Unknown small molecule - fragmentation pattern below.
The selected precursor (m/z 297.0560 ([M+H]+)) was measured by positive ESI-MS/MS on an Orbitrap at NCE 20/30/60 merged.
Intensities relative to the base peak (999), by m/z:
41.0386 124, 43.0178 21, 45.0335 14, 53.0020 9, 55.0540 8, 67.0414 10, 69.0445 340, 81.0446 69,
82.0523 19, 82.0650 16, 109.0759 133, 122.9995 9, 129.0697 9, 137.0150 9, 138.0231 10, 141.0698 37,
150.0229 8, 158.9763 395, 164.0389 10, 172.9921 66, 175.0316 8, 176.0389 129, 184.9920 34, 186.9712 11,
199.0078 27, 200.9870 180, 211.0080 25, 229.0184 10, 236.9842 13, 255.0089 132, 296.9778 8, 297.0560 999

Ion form [M+H]+; neutral M computed as 297.0560 - 1.0073 = 296.0487.
We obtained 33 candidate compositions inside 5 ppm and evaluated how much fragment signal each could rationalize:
C8H11F2N4O4P +0.4 ppm, 99%
C14H14Cl2N2O +1.4 ppm, 99%
C13H14ClN2O2P +2.0 ppm, 99%
Equal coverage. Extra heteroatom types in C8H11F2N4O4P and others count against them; C14H14Cl2N2O stands (+1.4 ppm, RDBE 8).
My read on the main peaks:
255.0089 C11H9Cl2N2O+, loss of C3H6
200.9870 C9H7Cl2O+, loss of C5H8N2
158.9763 C7H5Cl2+, loss of C7H10N2O
109.0759 C6H9N2+, loss of C8H6Cl2O
69.0445 C3H5N2+, loss of C11H10Cl2O
Possible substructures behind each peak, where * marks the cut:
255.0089 *OC(Cn1ccnc1)c1ccc(Cl)cc1Cl
200.9870 *COC(C*)c1ccc(Cl)cc1Cl
158.9763 *C(*)c1ccc(Cl)cc1Cl
69.0445 *n1ccnc1
Natural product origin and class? Alkaloids / Histidine alkaloids / Imidazole alkaloids
Detected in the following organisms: Ganoderma lucidum
Assigned: Enilconazole / C14H14Cl2N2O / C=CCOC(Cn1ccnc1)c1ccc(Cl)cc1Cl
